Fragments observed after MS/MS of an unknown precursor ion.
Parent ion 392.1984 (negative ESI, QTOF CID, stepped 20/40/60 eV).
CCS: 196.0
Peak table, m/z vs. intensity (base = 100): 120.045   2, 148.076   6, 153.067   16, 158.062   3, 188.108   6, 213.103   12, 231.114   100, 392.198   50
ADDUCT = [M-H]-
FORMULA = C23H27N3O3
RDBE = 12
NAME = 1-benzoyl-N-{[4-(ethylcarbamoyl)phenyl]methyl}piperidine-2-carboxamide
SMILES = CCNC(=O)c1ccc(CNC(=O)C2CCCCN2C(=O)c2ccccc2)cc1
